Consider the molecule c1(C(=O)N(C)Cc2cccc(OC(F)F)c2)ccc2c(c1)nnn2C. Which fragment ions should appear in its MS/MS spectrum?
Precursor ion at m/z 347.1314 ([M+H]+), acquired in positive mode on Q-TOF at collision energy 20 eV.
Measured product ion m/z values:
strong: 279.1246, 327.1259 [C17H16FN4O2+], 347.1320 [C17H17F2N4O2+]
medium: 160.0511, 194.0972, 222.1009, 223.1238, 299.1206
weak: 157.0473 [C8H7F2O+], 210.0927, 236.0935, 242.0972, 248.0828, 251.1181, 253.1083 [C14H13N4O+], 256.0776
